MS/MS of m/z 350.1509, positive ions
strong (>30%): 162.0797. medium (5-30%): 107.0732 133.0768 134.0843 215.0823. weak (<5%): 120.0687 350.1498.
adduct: [M+H]+
neutral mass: 349.1426
formula: C20H19N3O3
fragments: 215.0823 C12H11N2O2+, 162.0797 C9H10N2O+, 134.0843 C8H10N2+, 133.0768 C8H9N2+, 107.0732 C7H9N+
groups: lactam; imide; aniline nitrogen; benzene ring
smiles: Cc1ccc(N2C(=O)CC(Nc3ccc4c(c3)CCC(=O)N4)C2=O)cc1
name: 1-(4-methylphenyl)-3-[(2-oxo-1,2,3,4-tetrahydroquinolin-6-yl)amino]pyrrolidine-2,5-dione
instrument: Bruker timsTOF Pro 2
collision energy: stepped 20/40/60 eV
ccs: 194.1
